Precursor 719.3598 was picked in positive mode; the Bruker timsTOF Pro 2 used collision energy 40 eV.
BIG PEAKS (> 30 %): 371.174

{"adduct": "[2M+Na]+", "formula": "C19H25FN2O3", "fragments": "371.174 C19H25FN2NaO3+"}
